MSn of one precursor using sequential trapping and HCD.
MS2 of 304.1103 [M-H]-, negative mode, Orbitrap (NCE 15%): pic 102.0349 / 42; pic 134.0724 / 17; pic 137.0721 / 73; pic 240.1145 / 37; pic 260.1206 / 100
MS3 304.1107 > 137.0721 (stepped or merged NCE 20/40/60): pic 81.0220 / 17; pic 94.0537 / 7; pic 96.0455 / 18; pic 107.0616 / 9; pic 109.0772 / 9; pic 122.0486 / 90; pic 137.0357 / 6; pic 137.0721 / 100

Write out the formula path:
C15H15FN3O3- -(C8H6FNO2)-> C7H9N2O-
1. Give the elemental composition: C15H16FN3O3
2. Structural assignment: Cc1nn(C)c(C)c1C(=O)NC(C(=O)O)c1ccccc1F
